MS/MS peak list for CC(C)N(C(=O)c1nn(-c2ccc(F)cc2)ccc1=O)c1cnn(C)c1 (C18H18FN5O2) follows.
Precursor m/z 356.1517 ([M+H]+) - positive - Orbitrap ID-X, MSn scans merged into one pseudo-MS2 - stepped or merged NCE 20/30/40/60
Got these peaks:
Product m/z	133.0508	296.0946	314.1049	207.0565	134.0400	356.1513	235.0515	109.0508	189.0459	160.0431	161.0510	148.0869
rel. int.	1.00	0.87	0.62	0.43	0.32	0.25	0.19	0.10	0.07	0.07	0.06	0.06
